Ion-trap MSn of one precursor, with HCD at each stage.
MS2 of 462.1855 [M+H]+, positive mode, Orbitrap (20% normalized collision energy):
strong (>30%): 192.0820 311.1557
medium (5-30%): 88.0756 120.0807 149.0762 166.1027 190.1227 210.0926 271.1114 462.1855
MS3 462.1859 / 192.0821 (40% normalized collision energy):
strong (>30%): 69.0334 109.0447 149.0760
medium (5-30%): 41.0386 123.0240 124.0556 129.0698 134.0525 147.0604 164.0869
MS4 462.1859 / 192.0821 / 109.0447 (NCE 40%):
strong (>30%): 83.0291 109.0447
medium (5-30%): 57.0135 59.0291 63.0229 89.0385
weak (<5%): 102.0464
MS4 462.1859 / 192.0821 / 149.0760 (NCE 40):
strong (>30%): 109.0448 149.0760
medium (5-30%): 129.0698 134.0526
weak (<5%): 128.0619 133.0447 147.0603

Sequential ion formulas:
C23H29FN3O4S+, minus C12H18N2O3S gives C11H11FNO+, minus C4H5NO gives C7H6F+
C23H29FN3O4S+, minus C12H18N2O3S gives C11H11FNO+, minus CHNO gives C10H10F+
Formula: C23H28FN3O4S
Smiles: O=C(NCc1ccccc1CS(=O)(=O)N1CCOCC1)N1CCCC1c1ccc(F)cc1
